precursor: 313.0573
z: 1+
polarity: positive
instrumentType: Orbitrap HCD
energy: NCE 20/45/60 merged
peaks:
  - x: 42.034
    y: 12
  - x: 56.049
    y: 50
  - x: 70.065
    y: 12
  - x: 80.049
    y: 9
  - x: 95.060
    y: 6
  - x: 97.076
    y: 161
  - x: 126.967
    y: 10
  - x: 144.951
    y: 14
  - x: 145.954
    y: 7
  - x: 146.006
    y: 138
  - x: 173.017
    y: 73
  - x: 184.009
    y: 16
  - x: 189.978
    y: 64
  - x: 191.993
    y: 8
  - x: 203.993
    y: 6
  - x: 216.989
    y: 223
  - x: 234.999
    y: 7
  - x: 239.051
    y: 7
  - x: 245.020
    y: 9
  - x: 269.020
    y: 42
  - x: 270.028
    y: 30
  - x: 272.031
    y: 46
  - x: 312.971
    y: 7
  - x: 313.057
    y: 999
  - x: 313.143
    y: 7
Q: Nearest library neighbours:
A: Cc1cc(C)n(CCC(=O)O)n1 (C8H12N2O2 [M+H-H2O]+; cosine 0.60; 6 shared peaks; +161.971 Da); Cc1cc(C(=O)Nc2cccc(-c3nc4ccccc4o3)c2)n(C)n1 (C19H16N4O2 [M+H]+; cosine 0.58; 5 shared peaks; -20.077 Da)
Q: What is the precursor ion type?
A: [M+H]+
Q: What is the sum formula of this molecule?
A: C15H12N4S2
Q: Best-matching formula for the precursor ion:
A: C15H13N4S2+
Q: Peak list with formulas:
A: 216.989 C10H5N2S2+; 97.076 C5H9N2+
Q: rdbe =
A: 12
Q: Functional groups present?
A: thiophene, pyrazole, pyrimidine
Q: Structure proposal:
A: Cc1cc(C)n(-c2ncnc3scc(-c4cccs4)c23)n1
